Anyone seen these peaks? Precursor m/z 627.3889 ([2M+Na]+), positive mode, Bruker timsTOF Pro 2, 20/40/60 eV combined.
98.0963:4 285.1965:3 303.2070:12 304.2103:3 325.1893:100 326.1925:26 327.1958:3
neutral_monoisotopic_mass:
302.1994
Composition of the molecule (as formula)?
C18H26N2O2
What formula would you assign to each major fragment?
325.1893 C18H26N2NaO2+, 285.1965 C18H25N2O+, 98.0963 C6H12N+
Annotated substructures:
alcohol; urea; benzene ring; piperidine
Inferred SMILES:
CC1(O)CCCN(C(=O)NCC2(c3ccccc3)CCC2)C1
Compound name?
3-hydroxy-3-methyl-N-[(1-phenylcyclobutyl)methyl]piperidine-1-carboxamide
